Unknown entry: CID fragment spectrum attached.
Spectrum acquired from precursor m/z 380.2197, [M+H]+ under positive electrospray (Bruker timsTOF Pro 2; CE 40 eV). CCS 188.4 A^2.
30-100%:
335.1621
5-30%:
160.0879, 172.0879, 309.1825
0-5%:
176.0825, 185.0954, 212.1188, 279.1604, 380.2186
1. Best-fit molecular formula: C20H25N7O
2. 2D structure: CCNC(=O)Nc1c[nH]nc1C1CCCN(c2ncnc3ccc(C)cc23)C1
3. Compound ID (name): 3-ethyl-1-{3-[1-(6-methylquinazolin-4-yl)piperidin-3-yl]-1H-pyrazol-4-yl}urea
